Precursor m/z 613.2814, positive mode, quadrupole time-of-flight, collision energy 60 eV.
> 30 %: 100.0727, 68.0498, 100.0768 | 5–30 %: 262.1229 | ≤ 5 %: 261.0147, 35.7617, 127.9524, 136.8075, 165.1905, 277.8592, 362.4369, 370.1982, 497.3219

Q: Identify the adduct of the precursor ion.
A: [2M+H]+
Q: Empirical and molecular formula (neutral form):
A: C16H19FN2O3
Q: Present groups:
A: amide; methoxy; benzene ring; pyrrolidine; aryl fluoride
Q: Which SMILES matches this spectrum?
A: COC1CC(C(N)=O)N(C(=O)CC=Cc2ccccc2F)C1
